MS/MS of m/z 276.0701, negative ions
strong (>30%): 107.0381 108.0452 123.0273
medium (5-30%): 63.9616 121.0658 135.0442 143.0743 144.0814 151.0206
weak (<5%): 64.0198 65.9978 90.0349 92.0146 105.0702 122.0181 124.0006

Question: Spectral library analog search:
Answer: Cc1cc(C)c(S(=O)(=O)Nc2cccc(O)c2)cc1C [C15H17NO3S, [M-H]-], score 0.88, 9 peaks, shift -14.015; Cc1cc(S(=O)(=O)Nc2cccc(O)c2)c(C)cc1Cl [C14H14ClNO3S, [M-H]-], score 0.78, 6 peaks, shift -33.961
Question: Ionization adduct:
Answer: [M-H]-
Question: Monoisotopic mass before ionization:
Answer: 277.0773
Question: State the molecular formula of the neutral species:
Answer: C14H15NO3S
Question: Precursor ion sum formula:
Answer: C14H14NO3S-
Question: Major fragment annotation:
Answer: 123.0273 C7H7S-; 108.0452 C6H6NO-; 107.0381 C6H5NO-
Question: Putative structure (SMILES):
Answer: Cc1ccc(C)c(S(=O)(=O)Nc2cccc(O)c2)c1
Question: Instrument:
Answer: Bruker timsTOF Pro 2
Question: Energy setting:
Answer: 60 eV
Question: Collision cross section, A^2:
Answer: 161.8
